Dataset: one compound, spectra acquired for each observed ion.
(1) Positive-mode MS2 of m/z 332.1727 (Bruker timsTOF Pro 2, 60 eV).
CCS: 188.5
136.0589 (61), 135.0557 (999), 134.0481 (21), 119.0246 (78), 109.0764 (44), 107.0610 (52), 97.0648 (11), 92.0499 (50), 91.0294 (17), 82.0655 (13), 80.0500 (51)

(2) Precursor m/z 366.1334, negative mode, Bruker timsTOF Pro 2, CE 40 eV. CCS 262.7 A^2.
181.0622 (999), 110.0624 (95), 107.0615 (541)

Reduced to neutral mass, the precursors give 331.1654 from 332.1727 as [M+H]+; 331.1640 from 366.1334 as [M+Cl]-.
What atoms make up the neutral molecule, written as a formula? C16H21N5O3. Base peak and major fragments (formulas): from the [M+Cl]- precursor, 181.0622 C8H9N2O3-, 110.0624 C6H8NO-, 107.0615 C6H7N2-. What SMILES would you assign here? Cc1ccc(NC(=O)NC(c2nc(C)no2)C2CCOCC2)cn1.
